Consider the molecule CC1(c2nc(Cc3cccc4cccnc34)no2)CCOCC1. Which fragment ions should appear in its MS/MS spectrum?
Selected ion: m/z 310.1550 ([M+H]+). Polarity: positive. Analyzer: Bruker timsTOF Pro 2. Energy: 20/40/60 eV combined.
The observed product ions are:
mz[81.0706]=4[C6H9+] mz[99.0810]=3[C6H11O+] mz[128.0499]=6[C9H6N+] mz[129.0569]=4[C9H7N+] mz[130.0654]=7[C9H8N+] mz[140.0498]=14[C10H6N+] mz[142.0655]=11[C10H8N+] mz[156.0448]=6 mz[157.0763]=18 mz[158.0627]=13 mz[166.0530]=3 mz[167.0608]=61 mz[183.0795]=4 mz[184.0872]=11[C11H10N3+] mz[185.0719]=26 mz[310.1559]=100[C18H20N3O2+]
